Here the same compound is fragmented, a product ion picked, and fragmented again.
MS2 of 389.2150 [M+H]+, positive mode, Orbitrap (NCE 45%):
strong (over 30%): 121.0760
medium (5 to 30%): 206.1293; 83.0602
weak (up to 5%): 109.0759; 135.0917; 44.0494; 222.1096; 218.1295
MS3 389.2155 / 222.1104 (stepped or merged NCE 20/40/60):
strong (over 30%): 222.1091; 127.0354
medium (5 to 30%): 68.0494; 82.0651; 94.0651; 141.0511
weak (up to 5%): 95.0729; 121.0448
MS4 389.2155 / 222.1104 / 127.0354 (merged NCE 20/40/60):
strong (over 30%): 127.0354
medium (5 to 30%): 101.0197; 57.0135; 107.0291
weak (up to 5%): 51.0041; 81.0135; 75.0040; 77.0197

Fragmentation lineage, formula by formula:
C21H27F2N4O+, minus C8H13N3O gives C13H14F2N+, minus C6H9N gives C7H5F2+
- what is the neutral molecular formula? C21H26F2N4O
- Resolved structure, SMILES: Cn1ccnc1C1CN(CCCc2c(F)cccc2F)CC1NC(=O)C1CC1
